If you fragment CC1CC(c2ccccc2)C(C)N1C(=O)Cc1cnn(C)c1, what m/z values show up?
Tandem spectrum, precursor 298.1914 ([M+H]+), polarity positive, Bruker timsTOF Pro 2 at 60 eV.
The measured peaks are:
s, >30%: 95.0608; 115.0546; 91.0548; 117.0705 | m, 5-30%: 123.0559; 129.0704; 105.0705 | w, <5%: 103.0545
